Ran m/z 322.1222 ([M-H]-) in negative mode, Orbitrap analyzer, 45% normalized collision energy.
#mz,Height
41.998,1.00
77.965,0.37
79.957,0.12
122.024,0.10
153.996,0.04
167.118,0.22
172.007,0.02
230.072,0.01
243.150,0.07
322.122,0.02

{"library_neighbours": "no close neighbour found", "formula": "C15H21N3O3S", "fragments": "167.118 C9H15N2O-, 77.965 NO2S-, 41.998 CNO-", "rdbe": "7", "groups": "amide; secondary amine; sulfonamide; pyridine; piperidine", "smiles": "O=C(NS(=O)(=O)Cc1ccccn1)C1CC1C1CCNCC1", "name": "rac-(1R,2S)-2-(piperidin-4-yl)-N-[(pyridin-2-yl)methanesulfonyl]cyclopropane-1-carboxamide"}
